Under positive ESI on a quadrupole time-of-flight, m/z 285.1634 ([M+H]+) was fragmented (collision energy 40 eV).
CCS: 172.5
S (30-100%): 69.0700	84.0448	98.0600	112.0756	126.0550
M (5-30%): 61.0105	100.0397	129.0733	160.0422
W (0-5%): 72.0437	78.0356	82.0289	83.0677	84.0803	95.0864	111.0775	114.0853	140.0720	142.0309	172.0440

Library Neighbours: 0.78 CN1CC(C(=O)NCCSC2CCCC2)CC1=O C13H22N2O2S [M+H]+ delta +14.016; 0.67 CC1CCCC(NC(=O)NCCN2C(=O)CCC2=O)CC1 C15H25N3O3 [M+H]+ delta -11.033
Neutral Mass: 284.1558
Candidate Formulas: C14H24N2O2S (+1.0 ppm), C7H24N8S2 (-1.4 ppm), C19H21FO (-5.3 ppm), C14H21FN2O3 (+8.8 ppm), C12H23F3N2S (+9.6 ppm); 21 CHNOPSFCl formulas within 10 ppm
Formula: C14H24N2O2S
Smiles: CCN1CC(C(=O)NCCSC2CCCC2)CC1=O
